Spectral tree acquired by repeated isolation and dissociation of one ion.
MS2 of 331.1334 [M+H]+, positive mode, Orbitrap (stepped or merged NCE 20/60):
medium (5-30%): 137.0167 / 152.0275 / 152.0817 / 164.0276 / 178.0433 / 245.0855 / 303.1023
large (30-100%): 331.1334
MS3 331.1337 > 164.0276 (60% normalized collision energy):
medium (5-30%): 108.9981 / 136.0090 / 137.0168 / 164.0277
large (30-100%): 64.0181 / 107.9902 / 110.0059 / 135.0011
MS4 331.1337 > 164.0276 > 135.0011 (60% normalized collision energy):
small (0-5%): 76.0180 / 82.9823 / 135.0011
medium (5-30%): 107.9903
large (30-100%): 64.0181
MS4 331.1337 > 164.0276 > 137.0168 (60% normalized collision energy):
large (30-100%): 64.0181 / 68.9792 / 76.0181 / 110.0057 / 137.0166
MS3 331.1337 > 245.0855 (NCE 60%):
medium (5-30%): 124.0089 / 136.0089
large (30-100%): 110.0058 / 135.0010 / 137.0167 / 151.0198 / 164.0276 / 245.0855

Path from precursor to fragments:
C15H19N6OS+ -(C8H13N3O)-> C7H6N3S+ -(CH3N)-> C6H3N2S+
C15H19N6OS+ -(C8H13N3O)-> C7H6N3S+ -(CHN)-> C6H5N2S+
- Formula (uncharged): C15H18N6OS
- Structure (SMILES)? CCn1c(C2CCN(c3ncnc4ccsc34)CC2)n[nH]c1=O
